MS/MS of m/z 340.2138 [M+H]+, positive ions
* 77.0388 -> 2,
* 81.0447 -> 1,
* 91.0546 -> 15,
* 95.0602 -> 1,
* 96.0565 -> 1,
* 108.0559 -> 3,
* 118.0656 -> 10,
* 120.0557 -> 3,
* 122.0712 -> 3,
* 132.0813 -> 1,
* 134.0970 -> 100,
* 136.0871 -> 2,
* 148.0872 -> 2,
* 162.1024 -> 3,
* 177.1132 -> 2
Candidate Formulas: C19H25N5O (+1.8 ppm), C15H30FNO6 (+2.4 ppm), C19H30FNOS (+9.8 ppm); 22 CHNOPSFCl formulas within 10 ppm
Formula: C19H25N5O
Fragments: 134.0970 C9H12N+; 122.0712 C6H8N3+; 118.0656 C8H8N+; 108.0559 C5H6N3+; 91.0546 C7H7+
Diagnostic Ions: 91.0546 = benzyl/tropylium
Smiles: CN(C)C(C(=O)N1CCCN(c2cccnn2)CC1)c1ccccc1
Instrument: Bruker timsTOF Pro 2
Collision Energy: 60 eV
Ccs: 173.8
